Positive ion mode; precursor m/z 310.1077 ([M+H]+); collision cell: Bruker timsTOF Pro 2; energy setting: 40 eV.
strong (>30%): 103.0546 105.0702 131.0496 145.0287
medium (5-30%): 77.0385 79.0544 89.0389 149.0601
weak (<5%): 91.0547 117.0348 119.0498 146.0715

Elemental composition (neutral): C18H15NO4. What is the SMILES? c1cc(CCNC(=O)c2coc3ccccc23)ccc1C(=O)O. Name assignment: 4-{2-[(1-benzofuran-3-yl)formamido]ethyl}benzoic acid.
